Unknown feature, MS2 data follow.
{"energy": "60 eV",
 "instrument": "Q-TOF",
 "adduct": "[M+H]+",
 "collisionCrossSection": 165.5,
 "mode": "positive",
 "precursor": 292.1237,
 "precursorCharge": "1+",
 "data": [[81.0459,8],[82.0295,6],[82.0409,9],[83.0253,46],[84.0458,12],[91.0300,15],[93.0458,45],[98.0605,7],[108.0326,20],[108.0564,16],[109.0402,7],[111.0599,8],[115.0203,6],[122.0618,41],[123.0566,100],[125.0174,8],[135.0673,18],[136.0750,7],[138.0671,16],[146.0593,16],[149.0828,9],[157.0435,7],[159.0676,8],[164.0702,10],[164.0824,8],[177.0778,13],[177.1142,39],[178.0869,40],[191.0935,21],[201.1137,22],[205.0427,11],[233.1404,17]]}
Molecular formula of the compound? C13H17N5OS
Enter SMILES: COc1cc(C)nc(Sc2nnc3n2CCCCC3)n1
Common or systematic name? 4-methoxy-6-methyl-2-{5H,6H,7H,8H,9H-[1,2,4]triazolo[4,3-a]azepin-3-ylsulfanyl}pyrimidine
